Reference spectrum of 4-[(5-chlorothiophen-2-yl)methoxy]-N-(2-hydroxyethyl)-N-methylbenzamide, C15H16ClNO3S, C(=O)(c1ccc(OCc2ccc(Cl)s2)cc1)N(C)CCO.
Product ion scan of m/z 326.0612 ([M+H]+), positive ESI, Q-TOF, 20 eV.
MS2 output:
130.973, 100 [C5H4ClS+]; 250.993, 30 [C12H8ClO2S+]; 290.085, 17 [C15H16NO3S+]; 295.019, 2 [C14H12ClO3S+]; 326.062, 31 [C15H17ClNO3S+]
